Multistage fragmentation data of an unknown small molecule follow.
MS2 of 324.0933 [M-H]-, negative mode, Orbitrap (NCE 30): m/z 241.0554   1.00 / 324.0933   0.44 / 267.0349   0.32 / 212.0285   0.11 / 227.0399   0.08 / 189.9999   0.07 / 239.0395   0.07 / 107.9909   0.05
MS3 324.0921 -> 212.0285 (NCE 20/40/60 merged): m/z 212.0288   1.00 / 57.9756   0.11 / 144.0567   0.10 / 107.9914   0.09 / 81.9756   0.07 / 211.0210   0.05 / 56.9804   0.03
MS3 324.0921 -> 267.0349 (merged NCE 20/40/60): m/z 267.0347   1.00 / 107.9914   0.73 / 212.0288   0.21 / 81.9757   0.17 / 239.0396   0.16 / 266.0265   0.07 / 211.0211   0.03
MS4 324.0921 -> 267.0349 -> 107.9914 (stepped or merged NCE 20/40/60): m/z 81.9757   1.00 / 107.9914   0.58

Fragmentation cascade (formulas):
C16H14N5OS- -(C5H8N2O)-> C11H6N3S-
C16H14N5OS- -(C3H7N)-> C13H7N4OS-
FORMULA: C16H15N5OS
SMILES: O=C(CNc1nc(-c2ccccn2)nc2sccc12)NC1CC1
